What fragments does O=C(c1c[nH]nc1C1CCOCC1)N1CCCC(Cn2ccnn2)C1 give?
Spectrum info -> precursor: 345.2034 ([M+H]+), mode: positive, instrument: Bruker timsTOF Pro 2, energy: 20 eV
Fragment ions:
strong (>30%): 167.130 [C8H15N4+] 179.082 [C9H11N2O2+] 345.203 [C17H25N6O2+]
medium (5-30%): 133.076 [C8H9N2+] 276.171 [C15H22N3O2+]
weak (<5%): 193.108 [C9H13N4O+]
Ion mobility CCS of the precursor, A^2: 173.6
